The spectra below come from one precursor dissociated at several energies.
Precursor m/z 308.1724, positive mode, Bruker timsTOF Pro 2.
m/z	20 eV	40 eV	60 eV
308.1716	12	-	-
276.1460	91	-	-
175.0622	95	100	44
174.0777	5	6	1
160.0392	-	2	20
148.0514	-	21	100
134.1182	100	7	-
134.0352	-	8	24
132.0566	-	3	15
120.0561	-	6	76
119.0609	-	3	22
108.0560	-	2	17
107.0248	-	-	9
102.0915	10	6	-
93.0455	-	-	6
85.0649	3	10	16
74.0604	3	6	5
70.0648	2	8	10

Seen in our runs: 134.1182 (C6H16NO2+) tops the low-energy scan, 148.0514 (C7H6N3O+) tops the high-energy scan.
ADDUCT: [M+H]+
FORMULA: C14H21N5O3
SMILES: COCCC(COC)NC(=O)c1c[nH]nc1-c1cnn(C)c1
